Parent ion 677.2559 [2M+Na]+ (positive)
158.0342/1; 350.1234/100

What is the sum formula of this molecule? C16H17N5O3
Which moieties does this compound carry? amide, methoxy, aniline nitrogen, benzene ring, pyridine
Canonical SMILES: COc1ccc(C(N)=O)cc1NCCn1nc2ccccn2c1=O
Which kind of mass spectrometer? Bruker timsTOF Pro 2
CE: 60 eV
Collision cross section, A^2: 246.6
